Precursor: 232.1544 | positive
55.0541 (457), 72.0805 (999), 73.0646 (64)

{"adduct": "[M+H]+", "candidate_formulas": "C11H21NO4 (+0.3 ppm)", "formula": "C11H21NO4", "fragments": "73.0646 C4H9O+; 72.0805 C4H10N+; 55.0541 C4H7+", "rdbe": "2", "class": "Amino acids, peptides, and analogues", "groups": "ester; amide; alcohol; methoxy", "smiles": "CC(C)C(O)C(=O)NC(C(=O)OC)C(C)C", "instrument": "Orbitrap ID-X", "collision_energy": "NCE 60%"}
